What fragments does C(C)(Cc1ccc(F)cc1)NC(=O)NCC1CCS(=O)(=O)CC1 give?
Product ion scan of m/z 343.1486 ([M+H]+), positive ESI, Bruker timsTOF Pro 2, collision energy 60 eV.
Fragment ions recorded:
strong (>30%): 79.0547 [C6H7+] 81.0704 [C6H9+] 109.0453 [C7H6F+]
medium (5-30%): 77.0390 [C6H5+] 83.0295 147.0479 [C6H11O2S+]
